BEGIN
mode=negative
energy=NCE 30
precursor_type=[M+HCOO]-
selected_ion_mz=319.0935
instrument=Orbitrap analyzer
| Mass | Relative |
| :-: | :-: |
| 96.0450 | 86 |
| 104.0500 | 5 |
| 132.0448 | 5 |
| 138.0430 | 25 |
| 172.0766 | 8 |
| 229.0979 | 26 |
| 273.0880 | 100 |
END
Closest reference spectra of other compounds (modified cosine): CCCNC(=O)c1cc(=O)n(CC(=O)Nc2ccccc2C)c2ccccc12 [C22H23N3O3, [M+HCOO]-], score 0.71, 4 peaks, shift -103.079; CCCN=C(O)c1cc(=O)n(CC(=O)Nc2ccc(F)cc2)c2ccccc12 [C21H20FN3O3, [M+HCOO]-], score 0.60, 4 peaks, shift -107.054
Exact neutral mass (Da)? 274.0954
Which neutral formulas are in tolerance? C14H14N2O4 (-0.2 ppm), C10H18F3O3P (+2.7 ppm), C9H14F4N2O3 (+4.5 ppm), C15H15FN2S (+4.7 ppm); 15 CHNOPSFCl formulas within 5 ppm
Formula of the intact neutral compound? C14H14N2O4
Best-matching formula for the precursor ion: C15H15N2O6-
Give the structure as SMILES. Cc1noc(C)c1C(=O)NCc1cccc(C(=O)O)c1
